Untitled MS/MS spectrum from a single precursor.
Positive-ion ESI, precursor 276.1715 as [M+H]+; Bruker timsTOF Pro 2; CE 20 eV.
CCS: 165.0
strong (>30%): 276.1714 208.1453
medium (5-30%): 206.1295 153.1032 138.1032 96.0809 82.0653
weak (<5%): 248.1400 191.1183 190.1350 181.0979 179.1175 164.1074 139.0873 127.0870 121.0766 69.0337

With [M+H]+ as the ion type, we get M = 276.1715 - 1.0073 = 275.1642.
Considering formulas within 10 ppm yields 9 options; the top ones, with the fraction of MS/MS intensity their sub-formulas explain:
C12H22FN3O3 -1.1 ppm, 20%
C15H21N3O2 +3.1 ppm, 99%
C10H22ClN7 +6.2 ppm, 86%
C8H18FN9O +8.7 ppm, 97%
The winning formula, C15H21N3O2, shows a +3.1 ppm deviation and RDBE 7.
Breaking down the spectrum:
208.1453 C11H18N3O+, loss of C4H4O
206.1295 C11H16N3O+, loss of C4H6O
153.1032 C8H13N2O+, loss of C7H9NO
96.0809 C6H10N+, loss of C9H12N2O2
82.0653 C5H8N+, loss of C10H14N2O2
Observed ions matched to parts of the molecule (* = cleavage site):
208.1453 *N1CCC2CCC21c1nnc(C(C)C)o1
206.1295 *N1CCC2CCC21c1nnc(C(C)C)o1
96.0809 *N1CCC2CCC21*
Taken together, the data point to CC(C)c1nnc(C23CCC2CCN3C(=O)C2CC2)o1 (C15H21N3O2).
